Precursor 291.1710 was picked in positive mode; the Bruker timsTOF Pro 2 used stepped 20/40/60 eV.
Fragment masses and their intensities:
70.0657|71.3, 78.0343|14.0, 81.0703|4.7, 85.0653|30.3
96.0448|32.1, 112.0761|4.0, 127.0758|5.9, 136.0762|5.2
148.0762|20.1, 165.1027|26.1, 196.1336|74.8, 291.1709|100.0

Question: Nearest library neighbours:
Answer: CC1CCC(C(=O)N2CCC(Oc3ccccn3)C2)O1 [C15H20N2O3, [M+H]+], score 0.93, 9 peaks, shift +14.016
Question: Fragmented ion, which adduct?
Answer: [M+H]+
Question: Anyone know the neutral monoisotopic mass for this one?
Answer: 290.1630
Question: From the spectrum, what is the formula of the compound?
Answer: C16H22N2O3
Question: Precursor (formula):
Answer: C16H23N2O3+
Question: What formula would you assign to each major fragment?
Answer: 196.1336 C11H18NO2+, 165.1027 C9H13N2O+, 148.0762 C9H10NO+, 127.0758 C7H11O2+, 96.0448 C5H6NO+, 85.0653 C5H9O+, 78.0343 C5H4N+, 70.0657 C4H8N+
Question: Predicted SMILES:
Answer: O=C(CC1CCCCO1)N1CCC(Oc2ccccn2)C1
